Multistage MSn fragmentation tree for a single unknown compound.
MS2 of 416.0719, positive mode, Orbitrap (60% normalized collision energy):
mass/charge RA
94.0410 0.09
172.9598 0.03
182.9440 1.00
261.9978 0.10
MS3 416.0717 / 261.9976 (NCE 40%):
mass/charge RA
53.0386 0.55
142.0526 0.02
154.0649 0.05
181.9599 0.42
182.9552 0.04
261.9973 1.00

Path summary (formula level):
C18H19BrN5O2+, minus C7H10N2O2 gives C11H9BrN3+
Q: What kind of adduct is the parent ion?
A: [M+H]+
Q: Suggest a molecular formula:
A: C18H18BrN5O2
Q: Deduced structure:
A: Brc1ccccc1C(=O)Nc1cc(C)nn1-c1nc(=O)cc(CCC)[nH]1
